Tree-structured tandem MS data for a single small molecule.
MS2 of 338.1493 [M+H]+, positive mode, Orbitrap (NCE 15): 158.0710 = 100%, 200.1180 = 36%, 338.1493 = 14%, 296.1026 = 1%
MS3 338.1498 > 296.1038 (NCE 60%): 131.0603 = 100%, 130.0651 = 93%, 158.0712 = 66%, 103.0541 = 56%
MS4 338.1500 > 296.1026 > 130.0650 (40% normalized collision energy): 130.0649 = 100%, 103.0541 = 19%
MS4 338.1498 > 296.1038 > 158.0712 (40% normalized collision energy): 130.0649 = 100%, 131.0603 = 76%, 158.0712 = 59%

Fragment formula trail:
C19H20N3O3+ -(C3H6)-> C16H14N3O3+ -(C7H6O3)-> C9H8N3+
Question: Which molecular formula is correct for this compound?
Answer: C19H19N3O3
Question: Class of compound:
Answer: Carbonyl compounds
Question: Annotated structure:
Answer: CC(C)n1nccc1-c1ncccc1COc1cccc(O)c1C=O
Question: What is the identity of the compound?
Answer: Voxelotor
